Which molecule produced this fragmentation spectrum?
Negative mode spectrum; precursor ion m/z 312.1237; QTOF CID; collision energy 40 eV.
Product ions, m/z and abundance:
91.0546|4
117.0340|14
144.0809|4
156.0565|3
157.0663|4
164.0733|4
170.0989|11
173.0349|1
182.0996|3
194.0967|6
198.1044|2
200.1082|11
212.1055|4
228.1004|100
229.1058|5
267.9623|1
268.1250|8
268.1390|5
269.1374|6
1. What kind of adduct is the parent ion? [M-H]-
2. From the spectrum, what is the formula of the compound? C18H19NO4
3. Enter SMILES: O=C(O)c1coc(C(=O)N2CCCC2CCc2ccccc2)c1
